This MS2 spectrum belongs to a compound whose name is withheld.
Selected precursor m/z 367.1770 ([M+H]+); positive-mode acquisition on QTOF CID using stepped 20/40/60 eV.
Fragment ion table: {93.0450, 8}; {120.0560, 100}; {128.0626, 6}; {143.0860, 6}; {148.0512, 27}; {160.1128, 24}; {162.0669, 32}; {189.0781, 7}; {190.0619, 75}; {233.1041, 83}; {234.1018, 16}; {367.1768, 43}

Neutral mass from [M+H]+: 367.1770 - 1.0073 = 366.1697 Da.
A 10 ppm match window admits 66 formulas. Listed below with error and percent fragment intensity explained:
C13H22N10OS -0.4 ppm, 100%
C20H22N4O3 +1.5 ppm, 100%
C17H23FN4O4 -1.7 ppm, 100%
C15H23ClN8O +3.8 ppm, 96%
C14H23N8O2P +4.3 ppm, 96%
Result: C20H22N4O3 (+1.5 ppm, RDBE 12). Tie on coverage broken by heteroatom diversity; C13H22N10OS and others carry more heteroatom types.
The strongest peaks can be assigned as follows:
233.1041 C11H13N4O2+, loss of C9H10O
190.0619 C9H8N3O2+, loss of C11H15NO
162.0669 C8H8N3O+, loss of C12H15NO2
148.0512 C7H6N3O+, loss of C13H17NO2
120.0560 C6H6N3+, loss of C14H17NO3
Structural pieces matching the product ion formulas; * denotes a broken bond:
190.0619 *C(=O)c1nc(-c2cnn(C)c2)oc1C
162.0669 *c1nc(-c2cnn(C)c2)oc1C
Output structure Cc1oc(-c2cnn(C)c2)nc1C(=O)N1CCOC(C)(c2ccccc2)C1, formula C20H22N4O3.
